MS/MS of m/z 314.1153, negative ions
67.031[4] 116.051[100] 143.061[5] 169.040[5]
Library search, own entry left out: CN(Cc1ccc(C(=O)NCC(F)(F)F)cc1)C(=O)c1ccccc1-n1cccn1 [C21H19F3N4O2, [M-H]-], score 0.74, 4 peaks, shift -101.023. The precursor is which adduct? [M-H]-. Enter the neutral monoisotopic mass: 315.1219. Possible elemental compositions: C16H17N3O4 (+2.1 ppm), C13H24ClF2NOS (-3.0 ppm), C11H23FNO6P (-6.7 ppm), C10H26N3O2PS2 (+6.9 ppm); 43 CHNOPSFCl formulas within 10 ppm. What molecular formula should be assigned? C16H17N3O4. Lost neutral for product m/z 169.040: C6H11NO3. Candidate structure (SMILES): N1(C(=O)c2ccccc2-n2cccn2)CCOC(CC(=O)O)C1. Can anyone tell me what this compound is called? 2-{4-[2-(1H-pyrazol-1-yl)benzoyl]morpholin-2-yl}acetic acid. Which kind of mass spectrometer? Bruker timsTOF Pro 2. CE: 40 eV. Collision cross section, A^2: 172.4.
